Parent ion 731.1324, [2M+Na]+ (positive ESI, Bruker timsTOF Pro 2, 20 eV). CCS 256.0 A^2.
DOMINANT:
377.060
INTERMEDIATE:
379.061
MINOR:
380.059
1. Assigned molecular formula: C15H18N2O4S2
2. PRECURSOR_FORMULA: C30H36N4NaO8S4+
